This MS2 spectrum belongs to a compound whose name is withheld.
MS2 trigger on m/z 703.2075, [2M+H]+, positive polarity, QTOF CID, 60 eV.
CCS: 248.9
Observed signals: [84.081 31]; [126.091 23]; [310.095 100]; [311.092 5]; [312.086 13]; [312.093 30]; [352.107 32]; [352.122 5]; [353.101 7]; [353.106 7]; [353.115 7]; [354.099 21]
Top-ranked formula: C16H18ClN3O4. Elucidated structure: N1(C(C)=O)CCC(NC(=O)Cn2c(=O)oc3cc(Cl)ccc32)CC1. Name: N-(1-acetylpiperidin-4-yl)-2-(6-chloro-2-oxo-2,3-dihydro-1,3-benzoxazol-3-yl)acetamide.
